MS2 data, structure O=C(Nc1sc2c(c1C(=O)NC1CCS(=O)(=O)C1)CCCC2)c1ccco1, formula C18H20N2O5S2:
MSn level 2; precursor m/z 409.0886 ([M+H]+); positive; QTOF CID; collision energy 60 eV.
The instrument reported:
• 95.0132,999
• 206.0281,149
• 274.0547,106
• 218.0648,23
